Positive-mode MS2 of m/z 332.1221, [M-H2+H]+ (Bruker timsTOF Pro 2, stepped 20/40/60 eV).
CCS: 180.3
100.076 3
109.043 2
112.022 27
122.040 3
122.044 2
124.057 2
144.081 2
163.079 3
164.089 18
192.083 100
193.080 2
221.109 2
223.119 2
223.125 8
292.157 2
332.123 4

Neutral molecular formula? C17H20FN3OS. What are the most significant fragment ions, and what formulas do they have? 223.125 C12H16FN2O+, 192.083 C11H11FNO+, 122.040 C7H5FN+, 112.022 C5H6NS+. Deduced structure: Cc1ncc(CN(C)C(=O)c2ccc(N3CCCC3)c(F)c2)s1.
